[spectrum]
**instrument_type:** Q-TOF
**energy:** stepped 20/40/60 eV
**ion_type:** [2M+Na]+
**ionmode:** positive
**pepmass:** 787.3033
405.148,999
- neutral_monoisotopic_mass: 382.1576
- What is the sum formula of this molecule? C19H22N6OS
